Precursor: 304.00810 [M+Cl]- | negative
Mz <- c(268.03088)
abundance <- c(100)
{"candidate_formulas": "C11H12ClN3OS (-1.0 ppm), C9H14ClFNO3P (+1.2 ppm), C9H8FN5O2S (+1.6 ppm), C8H7N5O6 (-3.5 ppm); 15 CHNOPSFCl formulas within 5 ppm", "formula": "C11H12ClN3OS", "fragments": "268.03088 C11H11ClN3OS-", "neutral_losses": "ClH (hydrogen chloride) to 268.03088", "smiles": "C[S+]([O-])CCNc1ccc2cc(Cl)cnc2n1", "instrument": "Orbitrap ID-X", "collision_energy": "20% (normalized)"}
